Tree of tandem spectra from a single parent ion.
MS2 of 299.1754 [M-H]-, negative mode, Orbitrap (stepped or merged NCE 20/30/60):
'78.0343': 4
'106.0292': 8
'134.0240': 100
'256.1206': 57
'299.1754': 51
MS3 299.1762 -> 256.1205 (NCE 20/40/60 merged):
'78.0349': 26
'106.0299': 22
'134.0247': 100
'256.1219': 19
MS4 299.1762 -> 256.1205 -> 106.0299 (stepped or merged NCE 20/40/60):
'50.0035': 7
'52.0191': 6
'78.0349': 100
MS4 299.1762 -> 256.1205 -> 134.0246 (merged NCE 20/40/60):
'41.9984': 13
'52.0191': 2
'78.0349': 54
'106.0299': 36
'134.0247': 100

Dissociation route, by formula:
C18H23N2O2- -(C3H7)-> C15H16N2O2- -(C9H12NO)-> C6H4NO-
C18H23N2O2- -(C3H7)-> C15H16N2O2- -(C8H12N)-> C7H4NO2-
Molecular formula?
C18H24N2O2
Proposed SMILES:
CC(C)Oc1ccc(NC(=O)C(C(C)C)n2cccc2)cc1
